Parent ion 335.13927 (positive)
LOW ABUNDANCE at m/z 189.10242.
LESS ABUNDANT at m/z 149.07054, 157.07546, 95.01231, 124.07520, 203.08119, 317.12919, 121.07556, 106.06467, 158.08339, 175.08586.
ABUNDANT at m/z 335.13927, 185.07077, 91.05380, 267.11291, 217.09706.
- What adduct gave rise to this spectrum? [M+H]+
- Formula: C20H18N2O3
- Which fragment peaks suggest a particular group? 91.05380 = benzyl/tropylium
- Which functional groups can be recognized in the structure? amide, benzene ring, furan
- Connectivity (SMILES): Cc1ccc(NC(=O)c2ccco2)cc1NC(=O)Cc1ccccc1
- MS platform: Orbitrap ID-X
- Collision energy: merged NCE 20/30/60
